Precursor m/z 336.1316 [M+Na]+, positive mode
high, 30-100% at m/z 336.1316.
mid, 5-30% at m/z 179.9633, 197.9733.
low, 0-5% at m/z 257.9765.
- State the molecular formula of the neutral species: C17H19N3O3
- Which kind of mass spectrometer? Orbitrap ID-X
- CE: 20% (normalized)
